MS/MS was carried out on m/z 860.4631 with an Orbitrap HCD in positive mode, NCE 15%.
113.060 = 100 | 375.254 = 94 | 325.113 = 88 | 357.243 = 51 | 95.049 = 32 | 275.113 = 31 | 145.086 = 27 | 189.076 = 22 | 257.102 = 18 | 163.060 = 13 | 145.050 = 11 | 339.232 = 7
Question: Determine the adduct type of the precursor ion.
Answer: [M+NH4]+
Question: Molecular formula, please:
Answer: C42H66O17
Question: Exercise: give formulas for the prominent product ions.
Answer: 375.254 C23H35O4+, 357.243 C23H33O3+, 325.113 C12H21O10+, 113.060 C6H9O2+, 95.049 C6H7O+
Question: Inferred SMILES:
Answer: C1(C)OC(OC2CCC3(C)C(CCC4C3CCC3(C)C(C5=CC(=O)OC5)CCC43O)C2)CC(OC)C1OC1OC(COC2OC(CO)C(O)C(O)C2O)C(O)C(O)C1O
Question: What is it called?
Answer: Echujin
Question: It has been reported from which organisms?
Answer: Nerium oleander
